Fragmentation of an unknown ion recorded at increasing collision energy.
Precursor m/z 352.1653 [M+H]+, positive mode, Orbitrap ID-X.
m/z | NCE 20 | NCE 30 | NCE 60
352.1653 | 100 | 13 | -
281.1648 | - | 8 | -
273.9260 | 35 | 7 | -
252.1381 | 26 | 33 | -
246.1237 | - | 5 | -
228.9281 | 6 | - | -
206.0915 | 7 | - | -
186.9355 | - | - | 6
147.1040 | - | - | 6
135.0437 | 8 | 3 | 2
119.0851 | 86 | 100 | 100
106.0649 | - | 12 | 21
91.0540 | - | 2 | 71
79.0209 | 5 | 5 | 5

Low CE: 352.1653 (C20H22N3O3+) most intense. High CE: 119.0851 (C9H11+) most intense.
- Formula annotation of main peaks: 252.1381 C17H18NO+; 119.0851 C9H11+; 106.0649 C7H8N+; 91.0540 C7H7+
- Which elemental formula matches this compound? C20H21N3O3
- Proposed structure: CC(C)(C(=O)Nc1ccc(CC2NC(=O)NC2=O)cc1)c1ccccc1
